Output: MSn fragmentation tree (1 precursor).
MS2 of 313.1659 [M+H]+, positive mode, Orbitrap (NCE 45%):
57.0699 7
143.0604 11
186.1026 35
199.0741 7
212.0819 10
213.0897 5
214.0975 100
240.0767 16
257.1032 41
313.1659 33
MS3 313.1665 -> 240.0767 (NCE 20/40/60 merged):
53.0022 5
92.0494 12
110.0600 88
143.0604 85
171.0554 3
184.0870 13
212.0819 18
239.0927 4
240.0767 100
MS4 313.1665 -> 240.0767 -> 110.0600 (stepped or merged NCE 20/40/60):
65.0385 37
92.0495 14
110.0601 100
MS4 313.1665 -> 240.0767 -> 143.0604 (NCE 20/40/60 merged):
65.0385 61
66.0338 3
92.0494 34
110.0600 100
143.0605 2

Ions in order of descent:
C17H21N4O2+ -(C4H11N)-> C13H10N3O2+
Formula: C17H20N4O2
Smiles: CCC(C)NC(=O)c1cc2c(=O)n3cccc(C)c3nc2n1C
